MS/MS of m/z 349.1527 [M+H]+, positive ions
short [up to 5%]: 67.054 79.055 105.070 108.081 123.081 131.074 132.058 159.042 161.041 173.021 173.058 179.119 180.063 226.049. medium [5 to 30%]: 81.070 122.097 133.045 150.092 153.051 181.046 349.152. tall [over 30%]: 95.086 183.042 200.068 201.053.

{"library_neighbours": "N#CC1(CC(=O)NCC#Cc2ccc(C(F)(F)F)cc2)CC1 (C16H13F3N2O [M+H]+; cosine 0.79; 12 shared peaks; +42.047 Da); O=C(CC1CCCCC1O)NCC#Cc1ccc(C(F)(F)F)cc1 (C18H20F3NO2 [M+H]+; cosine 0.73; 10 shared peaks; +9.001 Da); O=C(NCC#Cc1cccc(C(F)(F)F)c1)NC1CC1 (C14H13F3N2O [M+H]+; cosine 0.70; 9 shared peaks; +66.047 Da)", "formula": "C19H19F3N2O", "fragments": "200.068 C10H9F3N+; 183.042 C10H6F3+; 153.051 C9H7F2+; 150.092 C9H12NO+; 133.045 C9H6F+; 122.097 C8H12N+; 95.086 C7H11+; 81.070 C6H9+", "groups": "amide; nitrile; benzene ring; trifluoromethyl; alkyne", "smiles": "N#CC1(CC(=O)NCC#Cc2ccc(C(F)(F)F)cc2)CCCCC1", "instrument": "Bruker timsTOF Pro 2", "collision_energy": "40 eV", "ccs": "186.1"}
